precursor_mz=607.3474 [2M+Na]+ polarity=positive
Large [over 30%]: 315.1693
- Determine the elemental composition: C16H24N2O3
- MS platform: Bruker timsTOF Pro 2
- CE: 60 eV
- CCS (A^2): 253.4
